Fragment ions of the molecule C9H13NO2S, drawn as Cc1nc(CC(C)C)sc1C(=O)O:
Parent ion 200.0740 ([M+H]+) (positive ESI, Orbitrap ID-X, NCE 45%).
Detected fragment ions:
Strong: 157.019. Medium: 73.011 112.022 113.029 114.037 140.017 158.027 200.074. Weak: 70.995 139.009 156.084.
